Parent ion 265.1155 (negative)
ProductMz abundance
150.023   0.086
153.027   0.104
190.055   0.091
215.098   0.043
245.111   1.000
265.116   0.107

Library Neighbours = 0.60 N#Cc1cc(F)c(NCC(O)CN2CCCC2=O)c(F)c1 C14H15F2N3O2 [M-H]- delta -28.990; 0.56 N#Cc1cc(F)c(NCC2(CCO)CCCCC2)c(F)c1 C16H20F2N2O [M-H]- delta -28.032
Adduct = [M-H]-
Neutral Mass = 266.1231
Formula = C14H16F2N2O
Precursor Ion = C14H15F2N2O-
Fragments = 245.111 C14H14FN2O-, 215.098 C13H12FN2-, 190.055 C10H7FN2O-, 153.027 C7H3F2N2-
Smiles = CC1(CO)CCCC1Nc1c(F)cc(C#N)cc1F
Instrument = Bruker timsTOF Pro 2
Collision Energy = 20 eV
Ccs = 158.2
